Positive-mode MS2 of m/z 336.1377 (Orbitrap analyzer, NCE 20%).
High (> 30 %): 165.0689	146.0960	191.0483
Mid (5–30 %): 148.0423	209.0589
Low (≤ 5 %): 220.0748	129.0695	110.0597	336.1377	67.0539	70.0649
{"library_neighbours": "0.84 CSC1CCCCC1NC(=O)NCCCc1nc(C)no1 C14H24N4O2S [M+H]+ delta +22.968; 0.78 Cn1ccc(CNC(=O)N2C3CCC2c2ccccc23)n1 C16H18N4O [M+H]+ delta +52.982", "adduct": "[M+H]+", "candidate_formulas": "C16H21N3O3S (+0.2 ppm), C14H15F2N7O (-0.6 ppm), C11H21F4N3O2S (+4.1 ppm), C14H26NO4PS (-4.8 ppm); 31 CHNOPSFCl formulas within 5 ppm", "formula": "C16H21N3O3S", "fragments": "220.0748 C7H14N3O3S+, 191.0483 C6H11N2O3S+, 165.0689 C5H13N2O2S+, 148.0423 C5H10NO2S+, 146.0960 C10H12N+, 129.0695 C10H9+, 110.0597 C6H8NO+, 67.0539 C5H7+", "smiles": "NS(=O)(=O)CC1CCCN1C(=O)NC1C2Cc3ccccc3C21"}
